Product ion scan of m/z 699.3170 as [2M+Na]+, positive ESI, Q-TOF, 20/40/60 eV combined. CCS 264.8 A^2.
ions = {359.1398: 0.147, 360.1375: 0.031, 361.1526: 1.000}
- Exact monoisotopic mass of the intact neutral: 338.1630
- MolecularFormula: C20H22N2O3
